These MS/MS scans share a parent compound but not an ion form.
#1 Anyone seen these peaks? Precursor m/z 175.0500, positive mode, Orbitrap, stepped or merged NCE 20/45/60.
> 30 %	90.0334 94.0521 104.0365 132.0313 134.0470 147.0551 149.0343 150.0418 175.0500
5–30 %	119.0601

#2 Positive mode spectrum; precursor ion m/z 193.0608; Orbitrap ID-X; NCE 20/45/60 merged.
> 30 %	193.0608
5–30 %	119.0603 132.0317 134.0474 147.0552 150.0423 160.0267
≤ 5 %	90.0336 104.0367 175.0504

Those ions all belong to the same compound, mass 192.0533 from 175.0500 as [M+H-H2O]+; 192.0535 from 193.0608 as [M+H]+.
FORMULA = C9H8N2O3
FRAGMENTS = from the [M+H]+ precursor, 160.0267 C8H4N2O2+; 150.0423 C7H6N2O2+; 147.0552 C8H7N2O+; 134.0474 C7H6N2O+; 132.0317 C7H4N2O+
SMILES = COc1ccn2ccnc2c1C(=O)O
NAME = 7-METHOXYIMIDAZO[1,2-A]PYRIDINE-8-CARBOXYLIC ACID
